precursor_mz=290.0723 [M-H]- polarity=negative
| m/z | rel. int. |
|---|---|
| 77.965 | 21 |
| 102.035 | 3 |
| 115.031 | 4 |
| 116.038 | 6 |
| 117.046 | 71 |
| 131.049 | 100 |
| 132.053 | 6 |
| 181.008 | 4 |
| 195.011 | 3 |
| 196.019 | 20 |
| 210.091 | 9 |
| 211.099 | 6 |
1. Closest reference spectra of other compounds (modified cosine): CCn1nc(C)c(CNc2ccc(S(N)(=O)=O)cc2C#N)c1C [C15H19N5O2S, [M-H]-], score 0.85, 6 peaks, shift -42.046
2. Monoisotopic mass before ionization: 291.0790
3. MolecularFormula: C12H13N5O2S
4. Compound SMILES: Cn1cc(CNc2ccc(S(N)(=O)=O)cc2C#N)cn1
5. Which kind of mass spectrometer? Bruker timsTOF Pro 2
6. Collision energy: 40 eV
7. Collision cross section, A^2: 170.5
